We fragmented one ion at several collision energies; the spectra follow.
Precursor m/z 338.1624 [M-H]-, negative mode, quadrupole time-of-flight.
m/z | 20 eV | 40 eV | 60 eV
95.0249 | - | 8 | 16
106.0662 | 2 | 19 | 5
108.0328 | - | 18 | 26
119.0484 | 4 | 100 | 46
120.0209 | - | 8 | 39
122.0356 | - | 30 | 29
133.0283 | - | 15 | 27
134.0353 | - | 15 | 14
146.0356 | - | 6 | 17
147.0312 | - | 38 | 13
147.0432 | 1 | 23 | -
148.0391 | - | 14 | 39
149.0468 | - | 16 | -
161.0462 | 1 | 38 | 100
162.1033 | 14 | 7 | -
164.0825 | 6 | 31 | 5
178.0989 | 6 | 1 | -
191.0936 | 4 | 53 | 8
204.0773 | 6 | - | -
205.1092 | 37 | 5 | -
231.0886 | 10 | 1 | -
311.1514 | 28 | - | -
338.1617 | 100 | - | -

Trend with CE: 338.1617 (C18H20N5O2-) dominant early, 161.0462 (C7H5N4O-) dominant late.
What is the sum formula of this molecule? C18H21N5O2
What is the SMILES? CCCN(CC(=O)Nc1ccccc1C)c1ncnc2onc(C)c12
So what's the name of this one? 2-({3-methyl-[1,2]oxazolo[5,4-d]pyrimidin-4-yl}(propyl)amino)-N-(2-methylphenyl)acetamide
